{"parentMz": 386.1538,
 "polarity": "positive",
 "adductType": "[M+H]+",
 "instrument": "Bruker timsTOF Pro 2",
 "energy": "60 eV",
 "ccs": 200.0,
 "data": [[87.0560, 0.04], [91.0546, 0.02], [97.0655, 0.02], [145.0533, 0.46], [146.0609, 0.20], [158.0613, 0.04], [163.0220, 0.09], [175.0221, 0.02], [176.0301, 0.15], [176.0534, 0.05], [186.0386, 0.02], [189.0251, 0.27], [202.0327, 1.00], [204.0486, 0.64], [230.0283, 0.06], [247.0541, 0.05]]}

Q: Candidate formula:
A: C20H23N3O3S
Q: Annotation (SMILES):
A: c1nc(-c2ccc3c(c2)CCO3)sc1C(=O)N1CCNC(=O)C1(C)CCC
